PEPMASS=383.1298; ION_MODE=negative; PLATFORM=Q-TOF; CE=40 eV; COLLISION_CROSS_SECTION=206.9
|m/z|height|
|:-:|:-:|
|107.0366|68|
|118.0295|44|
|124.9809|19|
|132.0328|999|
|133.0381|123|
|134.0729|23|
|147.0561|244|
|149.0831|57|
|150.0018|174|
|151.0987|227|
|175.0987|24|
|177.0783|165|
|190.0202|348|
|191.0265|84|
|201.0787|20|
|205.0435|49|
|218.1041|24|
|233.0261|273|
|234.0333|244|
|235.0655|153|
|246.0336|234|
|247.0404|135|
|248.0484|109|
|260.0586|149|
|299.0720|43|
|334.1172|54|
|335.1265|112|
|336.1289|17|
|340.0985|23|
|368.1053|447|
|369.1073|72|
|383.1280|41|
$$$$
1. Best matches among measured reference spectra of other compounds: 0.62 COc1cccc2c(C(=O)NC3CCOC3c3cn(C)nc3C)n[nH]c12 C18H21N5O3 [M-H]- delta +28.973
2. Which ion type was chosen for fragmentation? [M-H]-
3. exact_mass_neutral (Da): 384.1368
4. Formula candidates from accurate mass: C18H20N6O2S (+0.6 ppm), C13H15F3N10O (-3.0 ppm), C19H22F2O6 (-3.6 ppm), C16H26ClFO7 (+5.1 ppm), C14H24Cl2F2N6 (-9.6 ppm); 130 CHNOPSFCl formulas within 10 ppm
5. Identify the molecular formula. C18H20N6O2S
6. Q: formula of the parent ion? C18H19N6O2S-
7. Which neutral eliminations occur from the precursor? CH3 (a methyl radical) to 368.1053
8. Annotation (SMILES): COc1ccc(Nc2nc(C(=O)N3CCCCC3c3nc[nH]n3)cs2)cc1
